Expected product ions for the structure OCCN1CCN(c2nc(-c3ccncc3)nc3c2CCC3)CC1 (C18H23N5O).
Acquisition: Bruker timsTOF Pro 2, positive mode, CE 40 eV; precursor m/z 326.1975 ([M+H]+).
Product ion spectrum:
strong (>30%): 239.130 [C14H15N4+] 326.198 [C18H24N5O+]
medium (5-30%): 79.055 [C6H7+] 175.123 196.087 [C12H10N3+] 198.103 [C12H12N3+] 225.114 [C13H13N4+] 265.145 [C16H17N4+]
weak (<5%): 88.076 [C4H10NO+] 114.091 [C6H12NO+] 163.124 192.150 211.101 [C12H11N4+] 212.109 213.112 237.114 [C14H13N4+] 266.144 [C15H16N5+] 267.154
Ion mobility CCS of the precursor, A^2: 183.3
